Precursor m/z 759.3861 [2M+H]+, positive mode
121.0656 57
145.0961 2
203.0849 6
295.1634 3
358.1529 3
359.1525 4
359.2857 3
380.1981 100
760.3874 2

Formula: C22H25N3O3
Smiles: COc1ccc(CN(C(=O)c2ccc3c(c2)CCC(N)C(=O)N3)C2CC2)cc1
Instrument: Bruker timsTOF Pro 2
Collision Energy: 20/40/60 eV combined
Ccs: 271.5
